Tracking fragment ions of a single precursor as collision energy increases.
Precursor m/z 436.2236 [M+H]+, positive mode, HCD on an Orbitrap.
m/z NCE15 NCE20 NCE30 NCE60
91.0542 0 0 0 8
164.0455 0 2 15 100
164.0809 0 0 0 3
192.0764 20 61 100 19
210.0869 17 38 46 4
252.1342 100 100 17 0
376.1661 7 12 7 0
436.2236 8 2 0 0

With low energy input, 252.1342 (C12H18N3O3+) is the prominent product ion; with high energy input, 164.0455 (C7H6N3O2+) is.
Fragments	376.1661 C22H22N3O3+; 252.1342 C12H18N3O3+; 210.0869 C9H12N3O3+; 192.0764 C9H10N3O2+; 164.0455 C7H6N3O2+
Formula	C25H29N3O4
Smiles	CC(C)OCCCN1CC2=C(C1=O)C(c1ccc(OCc3ccccc3)cc1)NC(=O)N2
